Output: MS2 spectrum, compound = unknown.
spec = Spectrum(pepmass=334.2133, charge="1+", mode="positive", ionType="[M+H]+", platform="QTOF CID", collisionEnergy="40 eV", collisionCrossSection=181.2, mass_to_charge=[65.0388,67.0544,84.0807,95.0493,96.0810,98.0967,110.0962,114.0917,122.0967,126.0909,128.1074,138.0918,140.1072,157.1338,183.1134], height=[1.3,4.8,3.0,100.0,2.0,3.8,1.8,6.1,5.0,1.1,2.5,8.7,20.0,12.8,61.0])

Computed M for [M+H]+: 334.2133 - 1.0073 = 333.2060
Formula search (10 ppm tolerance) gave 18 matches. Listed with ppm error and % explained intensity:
C15H28FN3O4 -1.1 ppm, 99%
C18H27N3O3 +2.3 ppm, 99%
C12H28N7O2P +5.4 ppm, 99%
Coverage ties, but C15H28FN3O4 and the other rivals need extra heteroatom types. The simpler C18H27N3O3 is right (+2.3 ppm; RDBE 7).
Candidate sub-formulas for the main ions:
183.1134 C9H15N2O2+, loss of C9H13NO
157.1338 C8H17N2O+, loss of C10H11NO2
140.1072 C8H14NO+, loss of C10H14N2O2
138.0918 C8H12NO+, loss of C10H16N2O2
95.0493 C6H7O+, loss of C12H21N3O2
Pieces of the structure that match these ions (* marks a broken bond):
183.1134 *C(=O)NCC1CN2CCCC2CO1
157.1338 *NCC1CN2CCCC2CO1
140.1072 *CC1CN2CCCC2CO1
138.0918 *CC1CN2CCCC2CO1
It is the C18H27N3O3 compound drawn as CC(c1ccco1)N(C(=O)NCC1CN2CCCC2CO1)C1CC1.
